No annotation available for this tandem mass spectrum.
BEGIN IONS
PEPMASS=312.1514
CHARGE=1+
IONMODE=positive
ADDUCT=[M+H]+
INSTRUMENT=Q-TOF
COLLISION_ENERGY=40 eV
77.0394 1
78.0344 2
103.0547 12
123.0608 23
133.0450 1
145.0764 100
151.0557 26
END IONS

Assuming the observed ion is [M+H]+, M is 312.1514 - 1.0073 = 311.1441 Da.
Searched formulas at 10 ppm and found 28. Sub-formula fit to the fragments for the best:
C15H19F2N3O2 -1.3 ppm, 100%
C18H18FN3O +2.4 ppm, 100%
C16H23FNO2P -3.0 ppm, 100%
C10H17N9O3 -4.2 ppm, 100%
C11H15F2N9 +7.3 ppm, 100%
Fragment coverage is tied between C18H18FN3O and C10H17N9O3; the assignment is C18H18FN3O (+2.4 ppm, RDBE 11).
Main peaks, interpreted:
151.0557 C9H8FO+, loss of C9H11N3
145.0764 C9H9N2+, loss of C9H10FNO
123.0608 C8H8F+, loss of C10H11N3O
103.0547 C8H7+, loss of C10H12FN3O
Fragment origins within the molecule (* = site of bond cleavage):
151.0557 *C1CCOc2ccc(F)cc21
145.0764 *C(C)c1cn2ccccc2n1
Solution: 6-fluoro-N-(1-{imidazo[1,2-a]pyridin-2-yl}ethyl)-3,4-dihydro-2H-1-benzopyran-4-amine (C18H18FN3O), SMILES CC(NC1CCOc2ccc(F)cc21)c1cn2ccccc2n1.
